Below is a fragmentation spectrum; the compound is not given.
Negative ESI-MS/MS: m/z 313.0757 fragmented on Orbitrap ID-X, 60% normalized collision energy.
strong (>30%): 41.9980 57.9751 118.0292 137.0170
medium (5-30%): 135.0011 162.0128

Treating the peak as [M-H]- leaves a neutral of 313.0757 + 1.0073 = 314.0830 Da.
5 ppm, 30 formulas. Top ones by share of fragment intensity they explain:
C10H14F4N4OS +1.7 ppm, 100%
C15H14N4O2S -2.5 ppm, 100%
C7H16ClFN8OS -3.4 ppm, 83%
Candidate C15H14N4O2S preferred (-2.5 ppm, RDBE 11); candidates such as C10H14F4N4OS achieve the same coverage only with more heteroatom kinds.
Explaining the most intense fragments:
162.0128 C7H4N3S-, loss of C8H9NO2
137.0170 C6H5N2S-, loss of C9H8N2O2
135.0011 C6H3N2S-, loss of C9H10N2O2
118.0292 C7H4NO-, loss of C8H9N3OS
41.9980 CNO-, loss of C14H13N3OS; cyanate
Conclusion: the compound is COc1cccc(C=NNC(=O)c2c(C)nc3sccn23)c1, formula C15H14N4O2S.
